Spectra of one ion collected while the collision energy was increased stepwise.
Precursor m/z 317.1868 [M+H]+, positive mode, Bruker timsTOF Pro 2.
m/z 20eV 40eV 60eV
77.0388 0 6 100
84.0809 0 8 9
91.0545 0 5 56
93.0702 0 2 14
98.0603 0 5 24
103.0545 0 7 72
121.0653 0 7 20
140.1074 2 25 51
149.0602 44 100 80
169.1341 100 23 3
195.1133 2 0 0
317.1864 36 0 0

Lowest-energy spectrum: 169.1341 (C9H17N2O+) on top. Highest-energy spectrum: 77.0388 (C6H5+) on top.
Formula: C18H24N2O3
Smiles: CCc1cc(C(=O)N2CCC(C(=O)N3CCCC3)C2)ccc1O
Name: 2-ethyl-4-[3-(pyrrolidine-1-carbonyl)pyrrolidine-1-carbonyl]phenol
